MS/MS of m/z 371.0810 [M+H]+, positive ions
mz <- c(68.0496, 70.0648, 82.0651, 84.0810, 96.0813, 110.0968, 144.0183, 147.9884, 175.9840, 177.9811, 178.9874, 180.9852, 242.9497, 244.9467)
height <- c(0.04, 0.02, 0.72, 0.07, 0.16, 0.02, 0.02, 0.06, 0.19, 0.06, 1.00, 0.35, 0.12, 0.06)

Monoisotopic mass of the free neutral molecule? 370.0730. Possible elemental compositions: C14H18ClF3N2O2S (+2.1 ppm), C18H7FN8O (+2.8 ppm), C13H22O8S2 (-5.1 ppm); 161 CHNOPSFCl formulas within 10 ppm. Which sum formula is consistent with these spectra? C14H18ClF3N2O2S. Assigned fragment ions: 242.9497 C7H3ClF3O2S+; 178.9874 C7H3ClF3+; 96.0813 C6H10N+; 84.0810 C5H10N+; 82.0651 C5H8N+; 68.0496 C4H6N+. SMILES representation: CNCC1CCCN(S(=O)(=O)c2ccc(Cl)cc2C(F)(F)F)C1. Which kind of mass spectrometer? Bruker timsTOF Pro 2. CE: 60 eV. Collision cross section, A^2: 173.8.
